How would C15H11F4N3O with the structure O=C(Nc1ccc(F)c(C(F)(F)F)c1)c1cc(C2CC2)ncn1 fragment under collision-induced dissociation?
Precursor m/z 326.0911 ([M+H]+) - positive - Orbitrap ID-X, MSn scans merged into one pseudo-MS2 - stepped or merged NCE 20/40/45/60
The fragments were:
65.0384 70
92.0492 72 C6H6N+
110.0598 10
119.0600 21 C7H7N2+
137.0708 28
308.0804 24 C15H10F4N3+
326.0911 100 C15H12F4N3O+
